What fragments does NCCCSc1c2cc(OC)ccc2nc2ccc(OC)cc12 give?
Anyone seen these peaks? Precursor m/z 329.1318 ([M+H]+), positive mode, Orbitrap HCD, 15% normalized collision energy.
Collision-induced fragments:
(240.1024, 999) "C15H14NO2+"
(329.1321, 782) "C18H21N2O2S+"
(272.0746, 609) "C15H14NO2S+"
(58.0652, 53) "C3H8N+"
